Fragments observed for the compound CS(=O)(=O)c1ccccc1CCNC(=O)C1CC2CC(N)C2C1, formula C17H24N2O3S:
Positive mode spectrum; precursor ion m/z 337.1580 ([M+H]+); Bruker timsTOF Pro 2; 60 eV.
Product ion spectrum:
mz,intensity,formula
104.0625,100,C8H8+
77.0387,83,C6H5+
91.0545,73,C7H7+
183.0482,46,C9H11O2S+
93.0705,26,C7H9+
103.0546,25,C8H7+
78.9846,7,CH3O2S+
120.0578,5,C8H8O+
185.0456,4,
121.0654,4,C8H9O+
119.0486,3,C8H7O+
110.0967,2,C7H12N+
